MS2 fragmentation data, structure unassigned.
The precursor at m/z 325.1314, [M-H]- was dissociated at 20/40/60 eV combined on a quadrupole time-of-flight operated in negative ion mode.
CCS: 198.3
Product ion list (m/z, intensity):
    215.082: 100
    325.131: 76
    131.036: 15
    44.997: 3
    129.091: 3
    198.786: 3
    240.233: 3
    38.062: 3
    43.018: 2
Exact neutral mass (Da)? 326.1379. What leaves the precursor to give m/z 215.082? C5H6N2O. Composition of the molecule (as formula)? C17H18N4O3. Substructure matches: amide, benzene ring, indole. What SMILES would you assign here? c12cc(OCC)ccc1cc(C(=O)NCc1nc(C3CC3)no1)[nH]2.
